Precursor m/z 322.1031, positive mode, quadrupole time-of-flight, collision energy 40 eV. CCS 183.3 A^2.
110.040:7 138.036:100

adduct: [M+H]+
candidate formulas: C9H16ClN7O4 (+1.8 ppm), C14H21ClFNO2S (-2.3 ppm), C15H16FN3O2S (+3.4 ppm), C12H12FN7O3 (-8.5 ppm); 63 CHNOPSFCl formulas within 10 ppm
formula: C15H16FN3O2S
groups: amide; benzene ring; thiazole; aryl fluoride
smiles: CC(C)CC(=O)Nc1ccc(C(=O)Nc2nccs2)cc1F
